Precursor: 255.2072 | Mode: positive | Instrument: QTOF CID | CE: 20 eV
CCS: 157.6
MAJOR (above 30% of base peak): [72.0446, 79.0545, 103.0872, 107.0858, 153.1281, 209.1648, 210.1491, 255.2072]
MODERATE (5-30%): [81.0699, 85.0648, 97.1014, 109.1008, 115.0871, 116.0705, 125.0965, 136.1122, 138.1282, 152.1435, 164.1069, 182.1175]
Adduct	[M+H]+
Formula	C14H26N2O2
Groups	urea
Smiles	CN(C)C(=O)N(C)C1CC(OCC)C12CCCC2
Name	1-{3-ethoxyspiro[3.4]octan-1-yl}-1,3,3-trimethylurea
